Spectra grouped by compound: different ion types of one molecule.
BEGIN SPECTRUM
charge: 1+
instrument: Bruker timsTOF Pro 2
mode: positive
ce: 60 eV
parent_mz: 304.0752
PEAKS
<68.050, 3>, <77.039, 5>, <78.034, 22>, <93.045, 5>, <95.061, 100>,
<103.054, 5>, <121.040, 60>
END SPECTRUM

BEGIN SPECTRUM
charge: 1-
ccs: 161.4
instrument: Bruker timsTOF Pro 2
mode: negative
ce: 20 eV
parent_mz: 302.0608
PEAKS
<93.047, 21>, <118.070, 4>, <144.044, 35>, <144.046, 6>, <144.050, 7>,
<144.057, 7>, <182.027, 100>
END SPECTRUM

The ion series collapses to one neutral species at 303.0679 from 304.0752 as [M+H]+, 303.0681 from 302.0608 as [M-H]-.
1. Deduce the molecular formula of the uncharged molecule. C14H13N3O3S
2. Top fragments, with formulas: from the [M-H]- precursor, 182.027 C8H8NO2S-, 144.057 C8H6N3-, 144.046 C9H6NO-, 93.047 C5H5N2-
3. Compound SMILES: O=C(Nc1ccncc1)NC1CS(=O)(=O)c2ccccc21
